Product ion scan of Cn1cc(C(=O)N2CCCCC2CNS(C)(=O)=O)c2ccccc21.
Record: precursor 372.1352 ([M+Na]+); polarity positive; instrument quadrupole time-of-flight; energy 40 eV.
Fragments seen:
DOMINANT (>30%): [255.1487]
INTERMEDIATE (5-30%): [158.0626; 256.1562; 276.1443; 276.1541; 372.1323]
MINOR (<5%): [158.0525; 224.1171; 256.1458; 275.0483; 277.1533; 332.1383]
CCS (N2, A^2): 185.6
